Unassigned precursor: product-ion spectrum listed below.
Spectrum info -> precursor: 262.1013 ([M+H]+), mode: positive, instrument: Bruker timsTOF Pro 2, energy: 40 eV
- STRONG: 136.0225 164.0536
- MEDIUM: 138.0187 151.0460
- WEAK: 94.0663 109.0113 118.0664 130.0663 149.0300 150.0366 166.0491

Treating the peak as [M+H]+ leaves a neutral of 262.1013 - 1.0073 = 261.0940 Da.
At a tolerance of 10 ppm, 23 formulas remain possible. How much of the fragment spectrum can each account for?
C5H17ClFN7S +0.6 ppm, 90%
C13H15N3OS +1.7 ppm, 95%
C10H16FN3O2S -2.7 ppm, 92%
C11H20NO2PS -4.6 ppm, 92%
C10H13F2N3O3 +5.8 ppm, 26%
Looks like C13H15N3OS is the answer: fragments fit, +1.7 ppm, RDBE 8.
The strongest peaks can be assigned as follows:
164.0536 C9H10NS+, loss of C4H6N2O
151.0460 C8H9NS+, loss of C5H7N2O
149.0300 C8H7NS+, loss of C5H9N2O
136.0225 C7H6NS+, loss of C6H10N2O
130.0663 C9H8N+, loss of C4H8N2OS
109.0113 C6H5S+, loss of C7H11N3O
Fragment-to-structure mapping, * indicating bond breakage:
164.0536 *CN1CCSc2ccccc21
151.0460 *N1CCSc2ccccc21
149.0300 *N1CCSc2ccccc21
109.0113 *Sc1ccccc1*
Candidate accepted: C(=O)(CN1CCSc2ccccc21)NCCC#N, C13H15N3OS.
